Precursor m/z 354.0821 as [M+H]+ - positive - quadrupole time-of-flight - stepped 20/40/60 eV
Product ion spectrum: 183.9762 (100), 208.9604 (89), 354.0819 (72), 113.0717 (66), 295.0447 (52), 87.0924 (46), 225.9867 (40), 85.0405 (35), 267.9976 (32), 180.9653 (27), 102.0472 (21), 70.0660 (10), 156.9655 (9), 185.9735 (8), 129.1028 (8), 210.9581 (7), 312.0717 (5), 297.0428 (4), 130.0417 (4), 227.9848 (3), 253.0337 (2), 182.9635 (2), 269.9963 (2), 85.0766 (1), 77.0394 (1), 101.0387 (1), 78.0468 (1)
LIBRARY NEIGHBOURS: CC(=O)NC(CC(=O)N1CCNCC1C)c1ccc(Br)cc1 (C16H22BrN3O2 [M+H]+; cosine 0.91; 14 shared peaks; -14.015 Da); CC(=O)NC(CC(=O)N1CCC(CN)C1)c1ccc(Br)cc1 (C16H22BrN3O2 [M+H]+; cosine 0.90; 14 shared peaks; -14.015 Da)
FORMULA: C15H20BrN3O2
PRECURSOR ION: C15H21BrN3O2+
SMILES: N1(C(=O)CC(NC(C)=O)c2ccc(Br)cc2)CCC(N)C1
